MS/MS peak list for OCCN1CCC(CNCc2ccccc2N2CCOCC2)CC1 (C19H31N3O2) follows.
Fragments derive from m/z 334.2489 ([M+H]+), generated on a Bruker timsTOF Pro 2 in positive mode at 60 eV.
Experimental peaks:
strong (>30%): 91.0550 [C7H7+] 118.0659 [C8H8N+] 120.0813 [C8H10N+] 131.0737 [C9H9N+] 146.0971 [C10H12N+] 148.1127 [C10H14N+]
medium (5-30%): 93.0707 [C7H9+] 105.0704 [C8H9+] 117.0581 [C8H7N+] 130.0662 [C9H8N+] 132.0809 [C9H10N+] 133.0884 [C9H11N+] 134.0964 [C9H12N+] 142.1237 [C8H16NO+] 144.0806 [C10H10N+] 176.1077 [C11H14NO+]
